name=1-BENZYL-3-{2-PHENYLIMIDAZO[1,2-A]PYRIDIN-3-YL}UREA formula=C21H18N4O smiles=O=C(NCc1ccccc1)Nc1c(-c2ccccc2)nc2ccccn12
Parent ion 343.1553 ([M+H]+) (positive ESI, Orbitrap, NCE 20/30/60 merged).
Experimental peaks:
strong (>30%): 236.0818 343.1552
medium (5-30%): 96.0443 181.0761 183.0917 208.0871 210.1026
weak (<5%): 91.0541 209.0712
